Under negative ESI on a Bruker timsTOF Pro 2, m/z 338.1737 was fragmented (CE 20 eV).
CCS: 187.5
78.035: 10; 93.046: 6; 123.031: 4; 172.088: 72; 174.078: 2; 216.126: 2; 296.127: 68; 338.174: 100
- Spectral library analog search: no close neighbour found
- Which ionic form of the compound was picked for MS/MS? [M-H]-
- Assigned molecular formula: C17H21N7O
- Fragmentation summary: 296.127 C14H14N7O-, 172.088 C10H10N3-, 78.035 C5H4N-
- Which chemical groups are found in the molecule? amide; pyridine; pyrazole
- Canonical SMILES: CCc1c(C(=O)NCc2nncn2C(C)C)cnn1-c1ccccn1
